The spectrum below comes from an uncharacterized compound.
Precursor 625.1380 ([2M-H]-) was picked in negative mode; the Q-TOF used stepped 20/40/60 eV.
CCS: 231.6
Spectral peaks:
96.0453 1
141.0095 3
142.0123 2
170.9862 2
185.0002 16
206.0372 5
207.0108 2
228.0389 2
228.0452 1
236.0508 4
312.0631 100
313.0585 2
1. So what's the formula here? C14H16ClNO5
2. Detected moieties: carboxylic acid, amide, methoxy, benzene ring, morpholine, aryl chloride
3. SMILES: COc1ccc(Cl)cc1C(=O)N1CCOC(CC(=O)O)C1
